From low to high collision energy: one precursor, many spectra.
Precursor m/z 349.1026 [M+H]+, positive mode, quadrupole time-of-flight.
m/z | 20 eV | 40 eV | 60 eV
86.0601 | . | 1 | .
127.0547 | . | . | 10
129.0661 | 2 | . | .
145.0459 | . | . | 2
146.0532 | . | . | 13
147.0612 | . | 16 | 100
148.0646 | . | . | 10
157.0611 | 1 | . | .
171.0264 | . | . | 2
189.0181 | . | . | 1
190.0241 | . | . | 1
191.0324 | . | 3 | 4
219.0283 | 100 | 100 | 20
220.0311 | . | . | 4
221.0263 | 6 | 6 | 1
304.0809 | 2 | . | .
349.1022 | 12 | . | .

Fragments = 219.0283 C12H8FOS+
Formula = C17H17FN2O3S
Smiles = Cc1cc(C(=O)N2CCOC(C(N)=O)C2)sc1-c1ccc(F)cc1
